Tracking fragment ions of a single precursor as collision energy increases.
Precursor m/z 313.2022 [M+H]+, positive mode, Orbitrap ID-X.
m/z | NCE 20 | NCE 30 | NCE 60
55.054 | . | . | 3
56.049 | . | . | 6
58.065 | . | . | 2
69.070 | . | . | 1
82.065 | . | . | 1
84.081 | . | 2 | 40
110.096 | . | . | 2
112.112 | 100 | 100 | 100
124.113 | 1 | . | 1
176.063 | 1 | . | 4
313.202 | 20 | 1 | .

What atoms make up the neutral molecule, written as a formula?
C18H24N4O
Q: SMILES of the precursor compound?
CCN1CCCC1CNCc1cccc(Oc2ncccn2)c1
